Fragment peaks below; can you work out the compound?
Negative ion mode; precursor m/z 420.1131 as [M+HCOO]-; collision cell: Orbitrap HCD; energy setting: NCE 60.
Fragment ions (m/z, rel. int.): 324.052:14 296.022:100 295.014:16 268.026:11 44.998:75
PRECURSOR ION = C20H20ClFN3O4-
FORMULA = C19H19ClFN3O2
GROUPS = benzene ring; pyrimidine; aryl fluoride; aryl chloride
SMILES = n1cnc2cc(OCC)c(OCC)cc2c1NCc1c(F)cccc1Cl
